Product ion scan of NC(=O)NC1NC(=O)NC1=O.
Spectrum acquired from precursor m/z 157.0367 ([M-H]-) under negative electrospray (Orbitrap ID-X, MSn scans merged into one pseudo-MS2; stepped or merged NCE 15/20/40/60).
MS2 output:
41.998=100.0 59.025=8.5 71.025=25.1 97.004=44.0 114.031=69.7 140.010=4.7 157.037=16.5
